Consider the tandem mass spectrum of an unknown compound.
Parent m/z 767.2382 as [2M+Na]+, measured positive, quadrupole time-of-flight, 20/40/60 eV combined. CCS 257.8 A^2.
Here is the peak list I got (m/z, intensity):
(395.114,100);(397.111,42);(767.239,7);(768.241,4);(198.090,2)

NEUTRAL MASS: 372.1241
PRECURSOR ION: C40H42Cl2N4NaO6+
FORMULA: C20H21ClN2O3
RDBE: 11
GROUPS: methoxy, urea, benzene ring, pyrrolidine, aryl chloride
SMILES: COc1cccc(Cl)c1CNC(=O)N1CCC2(C1)OCc1ccccc12
